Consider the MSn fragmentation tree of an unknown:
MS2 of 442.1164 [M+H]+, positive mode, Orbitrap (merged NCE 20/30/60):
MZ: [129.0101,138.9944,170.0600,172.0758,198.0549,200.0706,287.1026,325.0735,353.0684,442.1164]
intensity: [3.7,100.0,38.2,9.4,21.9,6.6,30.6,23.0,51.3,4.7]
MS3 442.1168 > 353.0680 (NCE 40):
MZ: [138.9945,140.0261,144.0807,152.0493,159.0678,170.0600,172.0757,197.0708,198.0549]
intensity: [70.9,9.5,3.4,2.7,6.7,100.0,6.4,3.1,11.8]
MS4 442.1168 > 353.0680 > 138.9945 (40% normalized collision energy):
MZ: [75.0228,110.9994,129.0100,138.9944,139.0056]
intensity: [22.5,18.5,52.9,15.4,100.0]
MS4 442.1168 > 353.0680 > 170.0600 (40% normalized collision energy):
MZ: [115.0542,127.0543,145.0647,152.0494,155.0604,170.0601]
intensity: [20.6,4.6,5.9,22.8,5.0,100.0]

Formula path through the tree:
C22H21ClN3O5+ -(C3H7NO2)-> C19H14ClN2O3+ -(C12H10N2O2)-> C7H4ClO+
C22H21ClN3O5+ -(C3H7NO2)-> C19H14ClN2O3+ -(C8H6ClNO2)-> C11H8NO+
1. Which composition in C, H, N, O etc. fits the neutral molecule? C22H20ClN3O5
2. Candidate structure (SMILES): CC(NC(=O)C(Cc1cc(=O)[nH]c2ccccc12)NC(=O)c1ccc(Cl)cc1)C(=O)O
